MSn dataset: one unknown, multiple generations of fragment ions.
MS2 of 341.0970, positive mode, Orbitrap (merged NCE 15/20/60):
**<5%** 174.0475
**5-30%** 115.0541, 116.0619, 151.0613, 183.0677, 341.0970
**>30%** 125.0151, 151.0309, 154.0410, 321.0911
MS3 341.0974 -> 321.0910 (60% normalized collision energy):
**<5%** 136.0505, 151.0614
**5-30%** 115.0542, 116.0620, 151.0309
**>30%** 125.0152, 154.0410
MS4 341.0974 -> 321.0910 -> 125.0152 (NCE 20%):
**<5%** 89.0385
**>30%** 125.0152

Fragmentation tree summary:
C15H16ClF2N4O+ -(FH)-> C15H15ClFN4O+ -(C8H9FN4O)-> C7H6Cl+
Which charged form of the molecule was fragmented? [M+H]+
Give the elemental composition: C15H15ClF2N4O
Report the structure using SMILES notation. n1cc(NC(=O)N2CC(c3ccc(Cl)cc3)C2)c(C(F)F)n1C
